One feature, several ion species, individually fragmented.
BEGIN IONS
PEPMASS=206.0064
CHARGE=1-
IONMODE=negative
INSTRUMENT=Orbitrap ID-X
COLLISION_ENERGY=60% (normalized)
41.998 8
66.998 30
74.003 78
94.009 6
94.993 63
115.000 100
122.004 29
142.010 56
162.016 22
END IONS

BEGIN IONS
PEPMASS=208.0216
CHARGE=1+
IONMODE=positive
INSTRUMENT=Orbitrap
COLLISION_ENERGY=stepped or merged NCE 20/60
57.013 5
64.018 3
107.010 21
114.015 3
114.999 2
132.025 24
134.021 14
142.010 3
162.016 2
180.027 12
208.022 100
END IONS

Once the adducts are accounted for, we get 207.0137 from 206.0064 as [M-H]-; 207.0143 from 208.0216 as [M+H]+.
Q: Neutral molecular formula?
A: C7H4F3NO3
Q: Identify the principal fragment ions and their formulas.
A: from the [M-H]- precursor, 162.016 C6H3F3NO-, 142.010 C6H2F2NO-, 122.004 C6HFNO-, 74.003 C5N-, 41.998 CNO-
Q: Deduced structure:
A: O=C(O)c1cc(C(F)(F)F)c[nH]c1=O
